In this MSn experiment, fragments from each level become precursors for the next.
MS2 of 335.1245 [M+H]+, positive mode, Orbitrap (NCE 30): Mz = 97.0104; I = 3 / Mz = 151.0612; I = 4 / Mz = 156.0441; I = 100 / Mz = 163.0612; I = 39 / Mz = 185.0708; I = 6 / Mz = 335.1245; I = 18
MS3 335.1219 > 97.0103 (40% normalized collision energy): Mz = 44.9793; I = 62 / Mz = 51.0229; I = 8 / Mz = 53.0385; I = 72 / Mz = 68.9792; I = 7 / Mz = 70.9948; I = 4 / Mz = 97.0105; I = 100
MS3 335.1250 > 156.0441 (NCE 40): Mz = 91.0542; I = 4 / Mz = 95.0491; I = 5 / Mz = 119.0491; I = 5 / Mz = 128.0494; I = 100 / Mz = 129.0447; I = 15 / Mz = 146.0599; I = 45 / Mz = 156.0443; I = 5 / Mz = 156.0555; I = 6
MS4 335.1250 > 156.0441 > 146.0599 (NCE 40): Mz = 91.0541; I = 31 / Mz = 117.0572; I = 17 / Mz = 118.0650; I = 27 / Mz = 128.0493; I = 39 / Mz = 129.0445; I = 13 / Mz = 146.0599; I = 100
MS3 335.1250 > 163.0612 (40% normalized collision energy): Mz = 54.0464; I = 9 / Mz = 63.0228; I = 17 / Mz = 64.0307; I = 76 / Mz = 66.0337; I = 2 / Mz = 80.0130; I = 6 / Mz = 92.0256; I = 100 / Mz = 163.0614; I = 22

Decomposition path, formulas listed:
C17H15N6O2+ -(C7H9N5O)-> C10H6NO+
C17H15N6O2+ -(C10H8N2O)-> C7H7N4O+
{"formula": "C17H14N6O2", "smiles": "n12nc(OC)ccc1nnc2CNC(=O)c1ccc2ncccc2c1"}
